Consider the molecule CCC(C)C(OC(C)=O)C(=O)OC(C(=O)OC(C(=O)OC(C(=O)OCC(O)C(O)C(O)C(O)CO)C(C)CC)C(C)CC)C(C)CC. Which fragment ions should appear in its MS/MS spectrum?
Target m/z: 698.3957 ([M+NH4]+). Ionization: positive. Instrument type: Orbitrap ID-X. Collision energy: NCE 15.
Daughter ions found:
385.223 100 C20H33O7+
271.154 93 C14H23O5+
157.086 42 C8H13O3+
645.349 37 C32H53O13+
129.091 23 C7H13O2+
499.290 12 C26H43O9+
129.055 7 C6H9O3+
69.070 6 C5H9+
343.211 6 C18H31O6+
